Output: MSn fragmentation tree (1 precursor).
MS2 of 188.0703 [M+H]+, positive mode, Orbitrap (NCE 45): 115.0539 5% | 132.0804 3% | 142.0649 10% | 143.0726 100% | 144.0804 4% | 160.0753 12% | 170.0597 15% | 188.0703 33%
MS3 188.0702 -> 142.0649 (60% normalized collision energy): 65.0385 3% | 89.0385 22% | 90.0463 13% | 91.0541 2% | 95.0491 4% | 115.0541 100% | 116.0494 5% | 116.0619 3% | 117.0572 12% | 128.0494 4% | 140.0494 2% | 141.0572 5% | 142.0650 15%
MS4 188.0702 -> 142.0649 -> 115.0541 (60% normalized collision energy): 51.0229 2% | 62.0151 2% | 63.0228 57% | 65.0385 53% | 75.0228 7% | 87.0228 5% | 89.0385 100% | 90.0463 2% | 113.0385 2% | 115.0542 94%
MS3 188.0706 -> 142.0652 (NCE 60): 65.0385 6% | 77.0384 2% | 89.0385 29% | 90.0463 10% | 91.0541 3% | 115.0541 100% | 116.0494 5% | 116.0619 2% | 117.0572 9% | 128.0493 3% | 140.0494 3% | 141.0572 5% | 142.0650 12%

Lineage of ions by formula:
C11H10NO2+ -(CH2O2)-> C10H8N+ -(CHN)-> C9H7+
Question: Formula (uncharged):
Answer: C11H9NO2
Question: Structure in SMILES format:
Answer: O=C(O)Cc1cnc2ccccc2c1
Question: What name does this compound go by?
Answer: 2-(QUINOLIN-3-YL)ACETIC ACID
